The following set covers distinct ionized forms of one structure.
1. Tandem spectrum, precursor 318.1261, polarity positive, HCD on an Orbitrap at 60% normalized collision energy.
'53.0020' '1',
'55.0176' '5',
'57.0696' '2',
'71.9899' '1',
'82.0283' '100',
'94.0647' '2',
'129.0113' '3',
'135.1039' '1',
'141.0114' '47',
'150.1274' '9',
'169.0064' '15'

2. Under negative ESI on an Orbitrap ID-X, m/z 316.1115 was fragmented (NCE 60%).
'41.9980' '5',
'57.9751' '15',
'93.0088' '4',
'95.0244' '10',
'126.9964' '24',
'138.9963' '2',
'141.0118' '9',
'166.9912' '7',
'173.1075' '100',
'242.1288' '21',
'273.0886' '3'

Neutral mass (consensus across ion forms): 317.1188 from 318.1261 as [M+H]+, 317.1188 from 316.1115 as [M-H]-
1. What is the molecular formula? C16H19N3O2S
2. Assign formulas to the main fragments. from the [M-H]- precursor, 166.9912 C6H3N2O2S-, 141.0118 C5H5N2OS-, 126.9964 C4H3N2OS-, 95.0244 C4H3N2O-, 57.9751 CNS-
3. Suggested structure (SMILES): CC(C)(C)c1ccc(NC(=O)CSc2nccc(=O)[nH]2)cc1
